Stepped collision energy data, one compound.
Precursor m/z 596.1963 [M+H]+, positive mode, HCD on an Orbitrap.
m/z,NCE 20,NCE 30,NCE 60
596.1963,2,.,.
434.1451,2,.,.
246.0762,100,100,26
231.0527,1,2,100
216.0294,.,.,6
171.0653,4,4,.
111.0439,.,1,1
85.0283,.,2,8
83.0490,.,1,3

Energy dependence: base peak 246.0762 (C13H12NO4+) at low CE -> 231.0527 (C12H9NO4+) at high CE.
{"fragments": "246.0762 C13H12NO4+, 231.0527 C12H9NO4+", "formula": "C27H33NO14", "smiles": "COc1c2ccoc2nc2c(OC)c(OC3OC(C)C(O)C(OC4OC(CO)C(O)C(O)C4O)C3OC(C)=O)ccc12", "name": "Haplosidine", "reported_from": "Haplophyllum acutifolium"}
